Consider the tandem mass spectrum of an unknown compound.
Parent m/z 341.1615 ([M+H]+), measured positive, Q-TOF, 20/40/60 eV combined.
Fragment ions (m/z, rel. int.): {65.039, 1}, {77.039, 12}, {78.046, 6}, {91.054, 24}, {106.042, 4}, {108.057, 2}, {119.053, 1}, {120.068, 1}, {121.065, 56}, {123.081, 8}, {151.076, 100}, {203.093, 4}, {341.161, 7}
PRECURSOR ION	C18H21N4O3+
FRAGMENTS	151.076 C9H11O2+, 121.065 C8H9O+, 91.054 C7H7+
DIAGNOSTIC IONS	91.054 = benzyl/tropylium; 77.039 = phenyl
FORMULA	C18H20N4O3
GROUPS	methoxy, aniline nitrogen, benzene ring, pyridine
SMILES	O(C)c1ccc(OC)cc1CN(C)c1cc(-c2nc(C)no2)ccn1
